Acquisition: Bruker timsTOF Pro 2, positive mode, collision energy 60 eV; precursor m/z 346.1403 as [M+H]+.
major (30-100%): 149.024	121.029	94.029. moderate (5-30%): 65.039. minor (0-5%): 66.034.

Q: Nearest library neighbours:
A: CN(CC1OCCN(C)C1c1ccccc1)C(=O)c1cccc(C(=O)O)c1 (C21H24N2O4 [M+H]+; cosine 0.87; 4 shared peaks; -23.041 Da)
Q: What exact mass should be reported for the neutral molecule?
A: 345.1325
Q: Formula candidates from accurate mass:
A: C10H25ClN5O4P (-0.7 ppm), C17H19N3O5 (+1.6 ppm), C12H19F4N3O4 (+5.4 ppm), C15H16FN7O2 (-5.6 ppm); 64 CHNOPSFCl formulas within 10 ppm
Q: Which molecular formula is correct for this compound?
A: C17H19N3O5
Q: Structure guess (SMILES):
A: CC(C)c1nnc(C2CN(C(=O)c3ccc4c(c3)OCO4)CCO2)o1
Q: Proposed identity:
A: 4-(1,3-dioxaindane-5-carbonyl)-2-[5-(propan-2-yl)-1,3,4-oxadiazol-2-yl]morpholine
